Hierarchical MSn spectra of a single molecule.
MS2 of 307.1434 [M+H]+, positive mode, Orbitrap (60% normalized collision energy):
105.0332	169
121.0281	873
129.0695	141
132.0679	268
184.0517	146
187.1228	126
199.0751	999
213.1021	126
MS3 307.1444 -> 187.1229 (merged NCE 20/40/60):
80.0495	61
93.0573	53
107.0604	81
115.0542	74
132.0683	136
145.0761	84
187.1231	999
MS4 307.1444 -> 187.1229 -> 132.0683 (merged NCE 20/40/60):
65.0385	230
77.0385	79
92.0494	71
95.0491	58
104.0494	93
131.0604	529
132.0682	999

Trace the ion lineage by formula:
C19H19N2O2+ -(C7H4O2)-> C12H15N2+ -(C4H7)-> C8H8N2+
Top-ranked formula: C19H18N2O2. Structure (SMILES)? Nc1ccccc1NC1=C2C(=O)c3ccccc3OC2CCC1.
